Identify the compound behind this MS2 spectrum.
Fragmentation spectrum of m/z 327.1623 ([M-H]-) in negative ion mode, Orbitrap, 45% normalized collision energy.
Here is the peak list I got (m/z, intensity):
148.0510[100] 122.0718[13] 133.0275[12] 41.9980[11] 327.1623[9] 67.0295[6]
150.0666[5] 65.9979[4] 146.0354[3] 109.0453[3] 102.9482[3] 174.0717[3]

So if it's [M-H]-, the molecule itself is 327.1623 + 1.0073 = 328.1696 Da.
Taking C18H21FN4O from the 20 candidates at 5 ppm (-1.1 ppm error, RDBE 10).
Interpretation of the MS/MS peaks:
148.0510 C7H6N3O-, loss of C11H14FN
133.0275 C6H3N3O-, loss of C12H17FN
122.0718 C6H8N3-, loss of C12H12FNO
67.0295 C3H3N2-, loss of C15H17FN2O
41.9980 CNO-, loss of C17H20FN3; cyanate
Give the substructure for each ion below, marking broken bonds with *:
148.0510 *C(=O)Nc1cnc(CC)nc1
133.0275 *Cc1ncc(NC(*)=O)cn1
122.0718 *Nc1cnc(CC)nc1
What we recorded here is N-(2-ethylpyrimidin-5-yl)-3-[(4-fluorophenyl)methyl]pyrrolidine-1-carboxamide, with formula C18H21FN4O and SMILES CCc1ncc(NC(=O)N2CCC(Cc3ccc(F)cc3)C2)cn1.
